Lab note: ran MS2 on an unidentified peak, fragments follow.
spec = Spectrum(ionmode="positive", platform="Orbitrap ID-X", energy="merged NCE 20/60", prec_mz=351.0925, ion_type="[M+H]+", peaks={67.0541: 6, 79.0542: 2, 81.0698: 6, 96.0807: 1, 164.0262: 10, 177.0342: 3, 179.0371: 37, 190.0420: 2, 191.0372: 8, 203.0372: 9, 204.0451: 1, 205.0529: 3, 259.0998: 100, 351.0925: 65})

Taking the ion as [M+H]+, the neutral mass is 351.0925 - 1.0073 = 350.0852 Da.
Candidates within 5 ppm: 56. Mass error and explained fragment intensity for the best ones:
C15H15FN4O3S +1.0 ppm, 100%
C17H19ClN2O2S -1.0 ppm, 98%
C10H10F4N8O2 -3.0 ppm, 100%
The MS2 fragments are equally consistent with C17H19ClN2O2S and with C10H10F4N8O2; C17H19ClN2O2S is the formula (-1.0 ppm, RDBE 9).
Fragment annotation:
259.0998 C15H16ClN2+, loss of C2H4O2S
203.0372 C11H8ClN2+, loss of C6H12O2S
191.0372 C10H8ClN2+, loss of C7H12O2S
179.0371 C9H8ClN2+, loss of C8H12O2S
164.0262 C9H7ClN+, loss of C8H13NO2S
81.0698 C6H9+, loss of C11H11ClN2O2S
67.0541 C5H7+, loss of C12H13ClN2O2S
Rough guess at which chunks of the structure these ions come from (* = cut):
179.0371 *N(*)c1ccnc2cc(Cl)ccc12
164.0262 *c1ccnc2cc(Cl)ccc12
Record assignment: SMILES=O=S1(=O)CCC2(CCCN(c3ccnc4cc(Cl)ccc34)C2)C1; formula=C17H19ClN2O2S
